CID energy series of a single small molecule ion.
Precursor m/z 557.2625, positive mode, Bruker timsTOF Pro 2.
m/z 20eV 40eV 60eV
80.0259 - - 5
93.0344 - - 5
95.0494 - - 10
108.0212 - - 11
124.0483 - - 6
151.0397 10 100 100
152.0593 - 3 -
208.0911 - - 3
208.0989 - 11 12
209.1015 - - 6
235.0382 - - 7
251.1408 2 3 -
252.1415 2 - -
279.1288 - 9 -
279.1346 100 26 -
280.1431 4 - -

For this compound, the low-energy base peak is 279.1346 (C14H19N2O4+) and the high-energy base peak is 151.0397 (C8H7O3+).
Ion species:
[2M+H]+
What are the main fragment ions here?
279.1346 C14H19N2O4+, 208.0989 C11H14NO3+, 151.0397 C8H7O3+, 95.0494 C6H7O+
Give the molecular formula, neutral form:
C14H18N2O4
Q: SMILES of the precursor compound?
COc1ccc(O)cc1C(=O)N1CCCNC(=O)C1C
